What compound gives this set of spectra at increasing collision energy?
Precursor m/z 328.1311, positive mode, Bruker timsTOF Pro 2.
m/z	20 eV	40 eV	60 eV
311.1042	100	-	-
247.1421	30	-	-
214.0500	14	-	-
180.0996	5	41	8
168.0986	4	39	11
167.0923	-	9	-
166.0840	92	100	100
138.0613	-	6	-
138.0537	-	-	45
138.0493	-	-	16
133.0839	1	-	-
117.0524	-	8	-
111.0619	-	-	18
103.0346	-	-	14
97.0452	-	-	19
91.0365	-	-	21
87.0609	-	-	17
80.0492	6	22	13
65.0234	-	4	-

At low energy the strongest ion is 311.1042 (C12H18F3N2O2S+), but at high energy 166.0840 (C7H11F3N+) outgrows it.
{"adduct": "[M+NH4]+", "fragments": "311.1042 C12H18F3N2O2S+; 168.0986 C7H13F3N+; 166.0840 C7H11F3N+; 103.0346 C5H5F2+; 97.0452 C6H6F+; 91.0365 C4H5F2+; 87.0609 C5H8F+; 80.0492 C5H6N+", "formula": "C12H17F3N2O2S", "smiles": "N#CC1(CS(=O)(=O)N2CCCC(CC(F)(F)F)C2)CC1", "name": "1-({[3-(2,2,2-trifluoroethyl)piperidin-1-yl]sulfonyl}methyl)cyclopropane-1-carbonitrile"}
